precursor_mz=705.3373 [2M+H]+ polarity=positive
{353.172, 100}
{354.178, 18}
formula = C18H20N6O2
fragments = 353.172 C18H21N6O2+
rdbe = 12
smiles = CN1C(=O)CC(CNC(=O)c2cccc3[nH]cnc23)C1c1cnn(C)c1
instrument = Bruker timsTOF Pro 2
collision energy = 20 eV
ccs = 270.2
